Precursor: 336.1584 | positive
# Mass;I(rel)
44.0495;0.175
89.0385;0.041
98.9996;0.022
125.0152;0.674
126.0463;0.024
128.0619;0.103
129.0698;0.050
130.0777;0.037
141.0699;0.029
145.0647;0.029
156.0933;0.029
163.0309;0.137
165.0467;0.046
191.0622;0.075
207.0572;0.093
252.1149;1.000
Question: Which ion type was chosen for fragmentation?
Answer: [M+H]+
Question: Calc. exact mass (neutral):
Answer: 335.1513
Question: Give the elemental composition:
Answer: C16H22ClN5O
Question: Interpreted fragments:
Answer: 252.1149 C14H19ClNO+, 163.0309 C10H8Cl+, 128.0619 C10H8+, 125.0152 C7H6Cl+, 44.0495 C2H6N+
Question: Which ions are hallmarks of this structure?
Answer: 125.0152 = chlorobenzyl
Question: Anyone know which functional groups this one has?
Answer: secondary amine, benzene ring, aryl chloride
Question: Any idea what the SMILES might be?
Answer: N(CC1(c2ccc(Cl)cc2)CCOCC1)C(C)c1nnnn1C
Question: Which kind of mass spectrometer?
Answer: Orbitrap ID-X, MSn scans merged into one pseudo-MS2
Question: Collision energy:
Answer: NCE 15/20/40/60 merged
